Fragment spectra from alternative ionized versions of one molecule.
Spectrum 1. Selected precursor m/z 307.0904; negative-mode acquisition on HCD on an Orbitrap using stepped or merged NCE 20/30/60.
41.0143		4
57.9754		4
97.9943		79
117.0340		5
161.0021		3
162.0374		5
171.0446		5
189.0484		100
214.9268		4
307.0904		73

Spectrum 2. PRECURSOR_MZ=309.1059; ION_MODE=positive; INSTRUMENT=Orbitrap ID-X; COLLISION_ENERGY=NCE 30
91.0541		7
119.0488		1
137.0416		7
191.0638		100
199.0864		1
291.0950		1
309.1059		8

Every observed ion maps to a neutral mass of 308.0977 from 307.0904 as [M-H]-, 308.0986 from 309.1059 as [M+H]+.
formula	C18H16N2OS
fragments	from the [M-H]- precursor, 189.0484 C10H9N2S-, 117.0340 C8H5O-, 97.9943 C3H2N2S-
smiles	O=C(Cc1ccccc1)Nc1ncc(Cc2ccccc2)s1
name	N-(5-benzyl-1,3-thiazol-2-yl)-2-phenylacetamide
